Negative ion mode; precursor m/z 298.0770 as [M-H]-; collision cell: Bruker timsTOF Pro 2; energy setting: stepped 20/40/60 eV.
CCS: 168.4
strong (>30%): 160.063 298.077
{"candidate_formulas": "C15H19Cl2NO (-0.3 ppm), C14H13N5OS (+0.7 ppm), C10H16ClF2N3O3 (-1.8 ppm), C9H8F3N9 (-4.0 ppm), C8H18ClN5O3S (+8.0 ppm); 36 CHNOPSFCl formulas within 10 ppm", "formula": "C14H13N5OS", "precursor_ion": "C14H12N5OS-", "fragments": "160.063 C7H6N5-", "groups": "amide; pyridine; thiophene", "smiles": "O=C(CCc1ccsc1)Nc1nnc(-c2ccccn2)[nH]1"}
